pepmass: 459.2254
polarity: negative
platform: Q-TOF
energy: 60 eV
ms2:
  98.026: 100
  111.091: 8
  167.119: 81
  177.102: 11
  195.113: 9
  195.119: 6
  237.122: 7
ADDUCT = [M+HCOO]-
FORMULA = C22H30N4O4
SMILES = CN(Cc1ccccc1)C(=O)NCCC(=O)NC1CCC(N2C(=O)CCC2=O)CC1
NAME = 3-{[benzyl(methyl)carbamoyl]amino}-N-[4-(2,5-dioxopyrrolidin-1-yl)cyclohexyl]propanamide
